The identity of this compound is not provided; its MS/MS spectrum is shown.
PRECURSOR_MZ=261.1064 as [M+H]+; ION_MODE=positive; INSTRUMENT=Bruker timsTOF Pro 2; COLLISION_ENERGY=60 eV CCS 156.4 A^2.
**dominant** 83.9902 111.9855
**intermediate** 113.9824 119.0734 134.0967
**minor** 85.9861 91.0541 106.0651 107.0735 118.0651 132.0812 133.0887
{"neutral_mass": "260.0983", "precursor_ion": "C14H17N2OS+", "fragments": "134.0967 C9H12N+; 111.9855 C4H2NOS+; 83.9902 C3H2NS+", "formula": "C14H16N2OS", "rdbe": "8", "groups": "amide; benzene ring; thiazole", "smiles": "CC(C)c1ccc(N(C)C(=O)c2cscn2)cc1"}
